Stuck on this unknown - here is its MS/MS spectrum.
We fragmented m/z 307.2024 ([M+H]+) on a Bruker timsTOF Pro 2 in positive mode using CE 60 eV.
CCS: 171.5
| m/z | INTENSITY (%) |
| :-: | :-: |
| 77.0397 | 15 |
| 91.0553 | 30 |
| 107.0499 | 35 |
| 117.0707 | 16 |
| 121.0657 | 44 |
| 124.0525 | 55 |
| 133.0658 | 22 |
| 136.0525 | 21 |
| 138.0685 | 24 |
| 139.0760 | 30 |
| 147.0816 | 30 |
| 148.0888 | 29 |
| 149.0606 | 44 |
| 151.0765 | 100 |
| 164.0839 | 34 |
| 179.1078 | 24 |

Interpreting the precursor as [M+H]+ gives M = 307.2024 - 1.0073, i.e. 306.1951 Da.
Candidates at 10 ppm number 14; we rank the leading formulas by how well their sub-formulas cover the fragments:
C17H26N2O3 +2.6 ppm, 100%
C12H27ClN6O +5.3 ppm, 60%
C10H23FN8O2 +7.6 ppm, 42%
Selected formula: C17H26N2O3 (error +2.6 ppm, RDBE 6).
My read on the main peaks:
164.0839 C10H12O2+, loss of C7H15N2O
147.0816 C10H11O+, loss of C7H16N2O2
124.0525 C7H8O2+, loss of C10H19N2O
121.0657 C8H9O+, loss of C9H18N2O2
107.0499 C7H7O+, loss of C10H20N2O2
Final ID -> CC(C)(C(=O)N1CCCNCC1)c1ccc(OC)c(OC)c1 | C17H26N2O3
